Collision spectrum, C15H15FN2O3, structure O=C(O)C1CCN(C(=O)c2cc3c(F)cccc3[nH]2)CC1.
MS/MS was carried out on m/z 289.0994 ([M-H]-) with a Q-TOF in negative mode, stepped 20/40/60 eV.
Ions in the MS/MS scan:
faint (≤ 5 %): m/z 128.0712 [C6H10NO2-]	177.0472 [C9H6FN2O-]	243.0941 [C14H12FN2O-]
moderate (5–30 %): m/z 113.0275 [C8H3N-]	114.0355 [C8H4N-]	133.0335 [C8H4FN-]	271.0886 [C15H12FN2O2-]
intense (> 30 %): m/z 134.0412 [C8H5FN-]	245.1099 [C14H14FN2O-]	289.0996 [C15H14FN2O3-]
Collision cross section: 165.1
